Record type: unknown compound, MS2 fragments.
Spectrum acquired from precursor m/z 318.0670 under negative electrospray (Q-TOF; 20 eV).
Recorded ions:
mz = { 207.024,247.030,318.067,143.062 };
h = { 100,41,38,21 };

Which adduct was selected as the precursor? [M-H]-
Neutral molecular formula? C13H13N5O3S
Compound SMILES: CCc1nc(NS(=O)(=O)c2cnn(-c3ccccc3)c2)no1
